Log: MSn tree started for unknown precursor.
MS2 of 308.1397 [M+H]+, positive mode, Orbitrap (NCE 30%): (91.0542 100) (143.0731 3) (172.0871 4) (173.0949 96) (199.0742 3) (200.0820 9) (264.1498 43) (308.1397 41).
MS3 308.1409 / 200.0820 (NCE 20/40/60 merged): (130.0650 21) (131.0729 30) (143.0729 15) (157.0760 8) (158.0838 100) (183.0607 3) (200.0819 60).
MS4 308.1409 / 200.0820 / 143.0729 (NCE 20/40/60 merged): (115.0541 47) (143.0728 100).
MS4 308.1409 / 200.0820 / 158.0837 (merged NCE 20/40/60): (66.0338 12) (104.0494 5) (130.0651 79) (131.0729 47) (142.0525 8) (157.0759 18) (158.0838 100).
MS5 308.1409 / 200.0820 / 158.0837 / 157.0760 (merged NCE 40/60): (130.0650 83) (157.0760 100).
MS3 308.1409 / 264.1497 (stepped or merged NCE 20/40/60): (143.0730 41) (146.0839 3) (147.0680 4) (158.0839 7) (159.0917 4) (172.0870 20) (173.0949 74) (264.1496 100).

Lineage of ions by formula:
C18H18N3O2+, minus C7H8O gives C11H10N3O+, minus CHN2O gives C10H9N+
C18H18N3O2+, minus C7H8O gives C11H10N3O+, minus CNO gives C10H10N2+, minus H gives C10H9N2+
C18H18N3O2+, minus CO2 gives C17H18N3+
formula: C18H17N3O2
smiles: Cc1cc(NNC(=O)OCc2ccccc2)c2ccccc2n1
